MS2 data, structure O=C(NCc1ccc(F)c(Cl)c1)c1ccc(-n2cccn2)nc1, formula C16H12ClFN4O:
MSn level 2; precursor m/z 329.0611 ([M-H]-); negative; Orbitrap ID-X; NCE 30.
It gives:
mz,intensity,formula
41.998,3,CNO-
67.030,24,C3H3N2-
94.030,4,
117.046,43,C7H5N2-
128.992,5,C6H3ClF-
138.036,9,
144.057,100,C8H6N3-
148.021,8,C8H3FNO-
153.987,2,
156.003,41,C7H4ClFN-
183.998,63,C8H4ClFNO-
202.008,3,
329.063,45,C16H11ClFN4O-
